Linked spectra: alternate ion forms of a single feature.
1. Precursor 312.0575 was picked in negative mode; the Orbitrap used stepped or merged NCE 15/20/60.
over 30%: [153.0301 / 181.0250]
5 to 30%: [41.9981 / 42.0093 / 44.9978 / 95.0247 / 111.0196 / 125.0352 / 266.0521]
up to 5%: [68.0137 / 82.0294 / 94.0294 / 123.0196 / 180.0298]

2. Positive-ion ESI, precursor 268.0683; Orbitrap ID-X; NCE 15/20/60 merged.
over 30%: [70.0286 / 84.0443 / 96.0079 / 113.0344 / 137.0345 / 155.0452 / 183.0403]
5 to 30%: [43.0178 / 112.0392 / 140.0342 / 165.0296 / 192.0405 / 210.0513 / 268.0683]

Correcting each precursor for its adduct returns 267.0593 from 312.0575 as [M+HCOO]-; 267.0610 from 268.0683 as [M+H]+.
Q: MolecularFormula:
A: C9H9N5O5
Q: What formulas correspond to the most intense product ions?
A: from the [M+H]+ precursor, 183.0403 C7H7N2O4+; 155.0452 C6H7N2O3+; 137.0345 C6H5N2O2+; 113.0344 C4H5N2O2+; 96.0079 C4H2NO2+
Q: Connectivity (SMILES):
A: c1cc(=O)nc2n1C1OC(CO)(N=[N+]=[N-])C(O)C1O2
